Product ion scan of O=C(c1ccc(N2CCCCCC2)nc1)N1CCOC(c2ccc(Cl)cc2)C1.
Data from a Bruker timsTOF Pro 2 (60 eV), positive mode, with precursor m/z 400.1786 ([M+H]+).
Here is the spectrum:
<pre>
    78.036:0.13
    106.030:0.33
    121.041:0.62
    123.056:0.44
    133.040:0.13
    135.056:1.00
    147.056:0.13
    161.072:0.15
    205.134:0.36
    318.101:0.17
    330.101:0.47
    400.181:0.16
</pre>
